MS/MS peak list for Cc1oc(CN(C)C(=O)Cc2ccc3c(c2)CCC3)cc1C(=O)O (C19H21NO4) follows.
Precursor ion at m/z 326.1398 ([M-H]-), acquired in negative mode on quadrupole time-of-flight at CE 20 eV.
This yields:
m/z;Rel. Int.;Annotation
124.0769;1.000;C7H10NO-
326.1400;0.776;C19H20NO4-
228.1029;0.535;C14H14NO2-
282.1511;0.478;C18H20NO2-
188.1086;0.064;C12H14NO-
